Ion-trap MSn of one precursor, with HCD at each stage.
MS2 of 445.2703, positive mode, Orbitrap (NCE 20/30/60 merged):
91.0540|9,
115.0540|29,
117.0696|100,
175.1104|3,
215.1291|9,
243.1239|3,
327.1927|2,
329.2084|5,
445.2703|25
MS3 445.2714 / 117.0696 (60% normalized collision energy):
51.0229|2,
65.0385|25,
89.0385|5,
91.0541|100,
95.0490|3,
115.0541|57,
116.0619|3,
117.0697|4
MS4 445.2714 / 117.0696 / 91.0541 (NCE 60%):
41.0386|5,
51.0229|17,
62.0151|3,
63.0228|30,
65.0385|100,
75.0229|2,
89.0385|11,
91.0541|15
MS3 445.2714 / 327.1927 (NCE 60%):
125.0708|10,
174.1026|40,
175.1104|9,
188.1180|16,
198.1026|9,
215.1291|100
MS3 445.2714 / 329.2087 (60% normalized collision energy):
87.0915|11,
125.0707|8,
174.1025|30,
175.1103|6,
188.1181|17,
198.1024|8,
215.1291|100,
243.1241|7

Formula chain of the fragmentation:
C26H33N6O+, minus C17H24N6O gives C9H9+, minus C2H2 gives C7H7+
C26H33N6O+, minus C9H10 gives C17H23N6O+
C26H33N6O+, minus C9H8 gives C17H25N6O+
What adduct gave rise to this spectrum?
[M+H]+
Write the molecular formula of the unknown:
C26H32N6O
Putative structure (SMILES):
Cc1cc(C)nc(-n2nc(C)c(CC(=O)N3CCN(CC=Cc4ccccc4)CC3)c2C)n1
